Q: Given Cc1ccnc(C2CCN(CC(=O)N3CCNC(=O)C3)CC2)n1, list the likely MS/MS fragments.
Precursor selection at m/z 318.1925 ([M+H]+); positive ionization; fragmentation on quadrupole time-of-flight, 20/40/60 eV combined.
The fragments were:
strong (>30%): 147.093 [C9H11N2+] 190.135 [C11H16N3+] 318.193 [C16H24N5O2+]
medium (5-30%): 132.069 [C8H8N2+] 133.077 [C8H9N2+] 161.108 [C10H13N2+]
weak (<5%): 96.082 [C6H10N+] 145.077 [C9H9N2+] 146.084 [C9H10N2+] 159.093 [C10H11N2+] 162.107
CCS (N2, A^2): 181.1
